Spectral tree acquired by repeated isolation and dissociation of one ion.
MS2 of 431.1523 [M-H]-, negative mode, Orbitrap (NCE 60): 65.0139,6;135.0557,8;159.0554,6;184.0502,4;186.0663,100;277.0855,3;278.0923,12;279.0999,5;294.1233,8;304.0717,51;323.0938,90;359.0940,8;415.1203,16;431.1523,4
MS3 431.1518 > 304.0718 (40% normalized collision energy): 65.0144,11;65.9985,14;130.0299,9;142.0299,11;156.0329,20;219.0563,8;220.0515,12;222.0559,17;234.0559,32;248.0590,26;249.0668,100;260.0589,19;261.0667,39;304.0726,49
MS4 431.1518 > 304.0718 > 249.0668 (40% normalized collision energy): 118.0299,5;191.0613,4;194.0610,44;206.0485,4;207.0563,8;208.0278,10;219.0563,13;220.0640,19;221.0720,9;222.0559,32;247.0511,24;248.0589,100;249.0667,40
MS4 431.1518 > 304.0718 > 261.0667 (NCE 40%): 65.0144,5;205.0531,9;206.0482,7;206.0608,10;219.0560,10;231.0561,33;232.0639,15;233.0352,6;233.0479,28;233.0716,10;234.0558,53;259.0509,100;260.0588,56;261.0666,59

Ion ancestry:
C24H20FN4O3- -(C7H10FN)-> C17H10N3O3- -(C2HNO)-> C15H9N2O2-
C24H20FN4O3- -(C7H10FN)-> C17H10N3O3- -(CHNO)-> C16H9N2O2-
{"formula": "C24H21FN4O3", "name": "N-(4-FLUOROPHENYL)-9-(4-METHOXYPHENYL)-8-OXO-4H,5H,6H,7H,8H,9H-PYRAZOLO[3,2-B]QUINAZOLINE-3-CARBOXAMIDE", "smiles": "COc1ccc(C2C3=C(CCCC3=O)Nc3c(C(=O)Nc4ccc(F)cc4)cnn32)cc1"}
